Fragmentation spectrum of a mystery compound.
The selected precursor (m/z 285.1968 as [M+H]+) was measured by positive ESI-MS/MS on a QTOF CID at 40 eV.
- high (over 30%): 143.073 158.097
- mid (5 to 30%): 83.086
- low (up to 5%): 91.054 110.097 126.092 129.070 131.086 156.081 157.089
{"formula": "C18H24N2O", "rdbe": "8", "groups": "amide; benzene ring; indole", "smiles": "O=C(NCCc1c[nH]c2cccc(C)c12)C1(CC)CCC1"}
